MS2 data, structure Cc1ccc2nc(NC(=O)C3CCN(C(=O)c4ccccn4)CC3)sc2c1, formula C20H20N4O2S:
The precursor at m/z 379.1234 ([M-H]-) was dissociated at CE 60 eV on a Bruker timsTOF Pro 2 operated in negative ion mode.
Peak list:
mz,intensity
136.022,47
148.010,4
162.025,19
163.033,100
